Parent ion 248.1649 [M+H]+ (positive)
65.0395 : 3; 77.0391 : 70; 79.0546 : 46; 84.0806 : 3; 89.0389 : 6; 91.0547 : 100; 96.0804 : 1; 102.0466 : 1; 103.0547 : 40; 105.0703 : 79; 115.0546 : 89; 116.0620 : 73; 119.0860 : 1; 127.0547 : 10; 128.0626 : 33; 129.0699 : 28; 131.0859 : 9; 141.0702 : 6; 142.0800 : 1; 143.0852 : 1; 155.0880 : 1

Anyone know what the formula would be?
C15H21NO2
Which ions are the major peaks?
128.0626 C10H8+, 116.0620 C9H8+, 115.0546 C9H7+, 105.0703 C8H9+, 103.0547 C8H7+, 91.0547 C7H7+, 79.0546 C6H7+, 77.0391 C6H5+
Marker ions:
91.0547 = benzyl/tropylium; 77.0391 = phenyl
Putative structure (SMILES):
Cc1cccc(C2CCCCCN2CC(=O)O)c1
Instrument:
Bruker timsTOF Pro 2
CE:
60 eV
Collision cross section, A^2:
158.2
